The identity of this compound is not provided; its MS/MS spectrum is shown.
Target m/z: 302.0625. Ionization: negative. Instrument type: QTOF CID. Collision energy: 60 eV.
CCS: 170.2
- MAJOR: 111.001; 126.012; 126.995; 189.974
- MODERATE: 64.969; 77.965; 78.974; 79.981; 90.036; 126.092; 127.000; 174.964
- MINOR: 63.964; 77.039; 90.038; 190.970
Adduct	[M-H]-
Formula	C13H18ClNO3S
Smiles	O=S(=O)(NCC(O)C1CCCC1)c1cccc(Cl)c1
